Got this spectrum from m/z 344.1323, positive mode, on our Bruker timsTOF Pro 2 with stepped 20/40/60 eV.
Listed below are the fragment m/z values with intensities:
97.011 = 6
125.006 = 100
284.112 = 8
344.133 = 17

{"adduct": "[M+H]+", "formula": "C19H21NO3S", "smiles": "COC(=O)C1(c2ccccc2)CCN(C(=O)c2sccc2C)CC1"}
